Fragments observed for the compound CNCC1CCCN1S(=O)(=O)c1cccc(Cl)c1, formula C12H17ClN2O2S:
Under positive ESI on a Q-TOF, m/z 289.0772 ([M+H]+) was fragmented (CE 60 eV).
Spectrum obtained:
<peaks>
Mz 70.0652 Int 0.08;
Mz 74.0152 Int 0.08;
Mz 75.0230 Int 0.30;
Mz 82.0651 Int 0.06;
Mz 96.0807 Int 0.06;
Mz 110.9998 Int 1.00;
Mz 139.0058 Int 0.03
</peaks>
Collision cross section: 164.1
